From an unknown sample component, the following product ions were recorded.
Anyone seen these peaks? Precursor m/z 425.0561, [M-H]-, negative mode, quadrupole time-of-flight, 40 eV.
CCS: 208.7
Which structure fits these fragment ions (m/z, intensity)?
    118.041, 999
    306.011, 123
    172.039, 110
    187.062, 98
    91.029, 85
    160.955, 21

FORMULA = C21H16Cl2N4O2
SMILES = CC(NC(=O)c1ccc(Oc2cccc(Cl)c2Cl)cc1)c1nnc2ccccn12
